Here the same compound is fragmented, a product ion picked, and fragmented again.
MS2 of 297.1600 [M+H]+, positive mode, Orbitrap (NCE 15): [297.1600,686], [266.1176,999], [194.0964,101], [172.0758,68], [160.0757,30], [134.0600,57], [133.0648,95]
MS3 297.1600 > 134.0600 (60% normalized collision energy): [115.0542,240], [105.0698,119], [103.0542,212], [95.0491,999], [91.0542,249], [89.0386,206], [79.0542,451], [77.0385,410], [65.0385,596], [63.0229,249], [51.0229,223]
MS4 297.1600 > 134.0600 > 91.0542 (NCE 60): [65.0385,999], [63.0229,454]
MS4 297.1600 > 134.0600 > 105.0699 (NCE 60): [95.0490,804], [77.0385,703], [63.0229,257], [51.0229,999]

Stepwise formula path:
C18H21N2O2+ -(C10H13NO)-> C8H8NO+ -(CHNO)-> C7H7+
Chemical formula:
C18H20N2O2
Compound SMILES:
CNCc1cccc(NC(=O)C2COc3ccccc3C2)c1
